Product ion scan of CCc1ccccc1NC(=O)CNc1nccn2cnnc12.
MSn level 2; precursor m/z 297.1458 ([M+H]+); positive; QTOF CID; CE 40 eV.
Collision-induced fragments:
- +++ (> 30 %): 148.0624
- ++ (5–30 %): 94.0402 121.0513
